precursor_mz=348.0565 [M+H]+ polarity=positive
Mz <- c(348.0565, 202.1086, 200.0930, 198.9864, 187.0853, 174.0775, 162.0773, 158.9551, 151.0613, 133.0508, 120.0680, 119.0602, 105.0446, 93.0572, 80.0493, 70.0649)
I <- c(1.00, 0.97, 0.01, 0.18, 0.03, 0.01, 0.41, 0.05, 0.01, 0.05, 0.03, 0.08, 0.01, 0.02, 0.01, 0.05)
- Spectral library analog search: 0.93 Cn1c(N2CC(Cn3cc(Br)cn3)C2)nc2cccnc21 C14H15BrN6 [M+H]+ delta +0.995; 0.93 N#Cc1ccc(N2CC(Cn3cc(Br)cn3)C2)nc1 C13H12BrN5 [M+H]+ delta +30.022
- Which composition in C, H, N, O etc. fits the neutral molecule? C13H14BrN7
- Exercise: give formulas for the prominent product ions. 202.1086 C10H12N5+, 198.9864 C7H8BrN2+, 162.0773 C7H8N5+, 158.9551 C4H4BrN2+, 133.0508 C6H5N4+, 120.0680 C7H8N2+, 119.0602 C7H7N2+, 70.0649 C4H8N+
- Annotation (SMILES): Cn1ncc2c(N3CC(Cn4cc(Br)cn4)C3)ncnc21
- Instrument: Orbitrap ID-X
- Which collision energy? stepped or merged NCE 20/45/60
